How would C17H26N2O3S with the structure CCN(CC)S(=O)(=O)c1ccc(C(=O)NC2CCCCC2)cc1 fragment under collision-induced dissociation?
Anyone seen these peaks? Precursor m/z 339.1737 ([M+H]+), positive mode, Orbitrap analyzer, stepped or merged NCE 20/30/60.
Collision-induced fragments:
	44.0496 : 9 = C2H6N+
	55.0543 : 22 = C4H7+
	58.0652 : 18 = C3H8N+
	72.0807 : 17 = C4H10N+
	83.0854 : 7 = C6H11+
	105.0337 : 14 = C7H5O+
	121.0280 : 65
	135.0914 : 16
	136.0431 : 6 = C4H10NO2S+
	163.0750 : 10
	176.1081 : 8
	177.1020 : 8
	203.0814 : 8
	257.0955 : 94 = C11H17N2O3S+
	297.1237 : 25
	339.1723 : 100 = C17H27N2O3S+
